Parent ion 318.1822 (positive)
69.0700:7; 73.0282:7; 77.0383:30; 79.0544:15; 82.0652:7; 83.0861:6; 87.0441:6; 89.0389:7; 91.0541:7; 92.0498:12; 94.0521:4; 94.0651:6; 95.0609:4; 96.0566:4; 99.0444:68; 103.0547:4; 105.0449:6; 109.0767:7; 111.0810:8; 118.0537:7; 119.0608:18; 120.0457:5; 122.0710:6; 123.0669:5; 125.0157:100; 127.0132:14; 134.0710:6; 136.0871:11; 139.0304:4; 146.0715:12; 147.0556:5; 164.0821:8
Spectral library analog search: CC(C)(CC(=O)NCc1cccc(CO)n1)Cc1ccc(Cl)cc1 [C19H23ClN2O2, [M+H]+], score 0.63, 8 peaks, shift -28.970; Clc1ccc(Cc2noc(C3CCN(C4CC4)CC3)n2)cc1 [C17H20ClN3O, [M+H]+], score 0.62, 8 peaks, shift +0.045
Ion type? [M+H]+
How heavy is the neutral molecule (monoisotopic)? 317.1739
Proposed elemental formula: C17H23N3O3
Proposed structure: C=C(C)CC(C)C(=O)Nc1cc(-c2ccoc2C)nn1CCO
Instrument: Bruker timsTOF Pro 2
CE: 60 eV
Collision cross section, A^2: 174.6
